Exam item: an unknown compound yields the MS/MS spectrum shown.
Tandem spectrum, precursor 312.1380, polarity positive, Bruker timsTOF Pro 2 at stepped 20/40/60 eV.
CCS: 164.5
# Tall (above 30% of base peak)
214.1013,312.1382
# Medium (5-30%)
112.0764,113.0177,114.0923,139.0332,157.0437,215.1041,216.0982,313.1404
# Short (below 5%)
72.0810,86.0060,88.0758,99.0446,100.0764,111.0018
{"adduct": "[M+H]+", "neutral_mass": "311.1304", "formula": "C14H21N3O3S", "smiles": "CN1CCOC(CN(C(=O)C2CCOC2)c2nccs2)C1"}
